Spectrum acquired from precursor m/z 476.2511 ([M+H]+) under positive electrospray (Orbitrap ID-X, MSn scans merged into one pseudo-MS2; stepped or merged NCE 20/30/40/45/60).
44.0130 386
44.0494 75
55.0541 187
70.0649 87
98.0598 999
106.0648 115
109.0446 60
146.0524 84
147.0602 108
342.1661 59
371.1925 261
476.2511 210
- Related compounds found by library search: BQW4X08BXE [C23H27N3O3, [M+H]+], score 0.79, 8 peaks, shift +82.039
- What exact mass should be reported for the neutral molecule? 475.2435
- Which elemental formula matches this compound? C29H31F2N3O
- Name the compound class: Benzene and substituted derivatives / Diphenylmethanes
- What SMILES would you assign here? O=C1NCN(c2ccccc2)C12CCN(CCCC(c1ccc(F)cc1)c1ccc(F)cc1)CC2
- Exam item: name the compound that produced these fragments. Fluspirilene
